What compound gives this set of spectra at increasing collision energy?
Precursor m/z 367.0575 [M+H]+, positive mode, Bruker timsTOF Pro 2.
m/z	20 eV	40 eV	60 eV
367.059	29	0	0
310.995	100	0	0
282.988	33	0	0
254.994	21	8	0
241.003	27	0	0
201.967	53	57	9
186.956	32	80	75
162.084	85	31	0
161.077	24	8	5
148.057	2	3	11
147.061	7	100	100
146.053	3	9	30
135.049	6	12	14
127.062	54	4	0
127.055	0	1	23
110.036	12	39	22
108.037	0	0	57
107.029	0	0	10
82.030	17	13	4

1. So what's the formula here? C15H16BrFN4O
2. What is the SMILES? Cc1n[nH]nc1C(=O)NC(CC1CC1)c1cc(F)cc(Br)c1
